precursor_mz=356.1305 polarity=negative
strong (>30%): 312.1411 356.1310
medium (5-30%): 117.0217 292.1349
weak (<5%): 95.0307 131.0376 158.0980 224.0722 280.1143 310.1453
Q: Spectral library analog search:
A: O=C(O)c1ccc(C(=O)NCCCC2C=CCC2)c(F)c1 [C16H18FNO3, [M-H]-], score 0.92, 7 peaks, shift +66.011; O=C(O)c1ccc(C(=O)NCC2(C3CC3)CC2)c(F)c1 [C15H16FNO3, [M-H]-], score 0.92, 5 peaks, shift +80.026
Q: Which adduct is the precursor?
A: [M-H]-
Q: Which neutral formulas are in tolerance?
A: C20H20FNO4 (+0.4 ppm), C12H27N3O5S2 (-4.0 ppm), C10H21F2N7O3S (-4.7 ppm), C18H28ClNS2 (+7.3 ppm), C13H20ClF4N5 (+9.6 ppm); 69 CHNOPSFCl formulas within 10 ppm
Q: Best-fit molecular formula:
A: C20H20FNO4
Q: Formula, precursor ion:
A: C20H19FNO4-
Q: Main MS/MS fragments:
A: 312.1411 C19H19FNO2-, 117.0217 C7H3NO-, 95.0307 C6H4F-
Q: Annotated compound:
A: 3-fluoro-4-({[1-(2-methoxyphenyl)cyclobutyl]methyl}carbamoyl)benzoic acid
Q: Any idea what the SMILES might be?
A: COc1ccccc1C1(CNC(=O)c2ccc(C(=O)O)cc2F)CCC1
Q: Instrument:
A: Bruker timsTOF Pro 2
Q: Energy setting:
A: 20 eV
Q: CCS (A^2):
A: 193.0
